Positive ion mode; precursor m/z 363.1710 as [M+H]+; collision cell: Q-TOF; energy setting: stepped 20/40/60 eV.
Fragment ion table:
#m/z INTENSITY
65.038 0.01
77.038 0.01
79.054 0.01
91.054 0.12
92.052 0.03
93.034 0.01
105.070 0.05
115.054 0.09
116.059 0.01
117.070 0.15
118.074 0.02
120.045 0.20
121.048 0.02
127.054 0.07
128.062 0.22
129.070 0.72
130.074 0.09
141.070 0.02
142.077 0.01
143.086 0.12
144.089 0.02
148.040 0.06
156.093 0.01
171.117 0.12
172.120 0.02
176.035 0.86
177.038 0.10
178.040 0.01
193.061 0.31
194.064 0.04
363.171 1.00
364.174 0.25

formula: C22H22N2O3
name: 3-methyl-2-oxo-N-{tricyclo[8.2.1.0,3,8]trideca-3,5,7-trien-13-yl}-2,3-dihydro-1,3-benzoxazole-7-carboxamide
smiles: Cn1c(=O)oc2c(C(=O)NC3C4CCC3Cc3ccccc3C4)cccc21
